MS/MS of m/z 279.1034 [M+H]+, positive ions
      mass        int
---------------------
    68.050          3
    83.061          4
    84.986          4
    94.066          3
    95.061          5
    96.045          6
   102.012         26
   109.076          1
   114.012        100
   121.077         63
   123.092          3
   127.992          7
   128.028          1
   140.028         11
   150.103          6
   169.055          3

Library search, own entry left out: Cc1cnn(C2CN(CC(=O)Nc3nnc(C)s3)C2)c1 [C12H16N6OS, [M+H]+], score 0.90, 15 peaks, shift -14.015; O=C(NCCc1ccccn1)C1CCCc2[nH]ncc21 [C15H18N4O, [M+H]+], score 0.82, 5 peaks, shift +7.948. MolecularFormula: C11H14N6OS. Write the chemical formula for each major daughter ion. 150.103 C8H12N3+, 127.992 C3H2N3OS+, 121.077 C7H9N2+, 114.012 C3H4N3S+, 102.012 C2H4N3S+. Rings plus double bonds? 8. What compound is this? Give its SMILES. Cc1cnn(C2CN(CC(=O)Nc3nncs3)C2)c1. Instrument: Bruker timsTOF Pro 2. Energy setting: 40 eV. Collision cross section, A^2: 165.3.
